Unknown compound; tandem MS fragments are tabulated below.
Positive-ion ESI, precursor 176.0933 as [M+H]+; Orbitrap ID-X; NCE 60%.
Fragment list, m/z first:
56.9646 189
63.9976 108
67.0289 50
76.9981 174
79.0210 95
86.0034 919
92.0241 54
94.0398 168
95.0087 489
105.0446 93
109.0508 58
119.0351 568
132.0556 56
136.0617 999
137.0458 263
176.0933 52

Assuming [M+H]+, subtracting the adduct gives 176.0933 - 1.0073 = 175.0860 Da for the neutral.
Single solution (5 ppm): C8H9N5, +1.3 ppm, RDBE 7.
Can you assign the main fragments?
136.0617 C5H6N5+, loss of C3H4; protonated adenine
119.0351 C5H3N4+, loss of C3H7N
Fragmentation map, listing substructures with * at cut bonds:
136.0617 *n1cnc2c(N)ncnc21
119.0351 *c1ncnc2c1ncn2*
Name: (Z)-9-Propenyladenine; Formula: C8H9N5; SMILES: CC=Cn1cnc2c(N)ncnc21
What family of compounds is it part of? Purines and purine derivatives
